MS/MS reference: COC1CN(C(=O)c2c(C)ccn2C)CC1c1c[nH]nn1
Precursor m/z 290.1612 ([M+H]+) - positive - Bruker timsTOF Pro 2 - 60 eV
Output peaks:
77.039:13[C6H5+] 78.034:6[C5H4N+] 92.050:3[C6H6N+] 93.058:17[C6H7N+] 94.066:38[C6H8N+] 122.061:100[C7H8NO+]
